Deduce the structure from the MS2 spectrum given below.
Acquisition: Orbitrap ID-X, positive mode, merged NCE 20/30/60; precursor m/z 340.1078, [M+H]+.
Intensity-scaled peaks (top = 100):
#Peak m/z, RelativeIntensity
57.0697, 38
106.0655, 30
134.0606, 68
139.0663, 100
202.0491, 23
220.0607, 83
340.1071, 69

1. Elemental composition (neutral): C18H14FN3O3
2. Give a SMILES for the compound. Cn1c(=O)c(C(=O)NN=Cc2cccc(F)c2)c(O)c2ccccc21
